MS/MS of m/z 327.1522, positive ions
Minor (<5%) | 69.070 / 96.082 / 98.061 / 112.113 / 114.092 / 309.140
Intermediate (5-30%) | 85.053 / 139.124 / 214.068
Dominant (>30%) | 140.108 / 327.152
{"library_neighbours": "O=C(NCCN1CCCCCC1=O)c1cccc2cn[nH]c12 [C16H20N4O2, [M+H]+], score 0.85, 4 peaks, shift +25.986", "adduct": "[M+H]+", "neutral_mass": "326.1442", "formula": "C16H20F2N2O3", "fragments": "214.068 C10H10F2NO2+, 140.108 C8H14NO+, 139.124 C8H15N2+, 112.113 C7H14N+, 85.053 C4H7NO+", "smiles": "O=C(COc1cc(F)ccc1F)NCCN1CCCCCC1=O", "instrument": "Bruker timsTOF Pro 2", "collision_energy": "stepped 20/40/60 eV", "ccs": "177.0"}
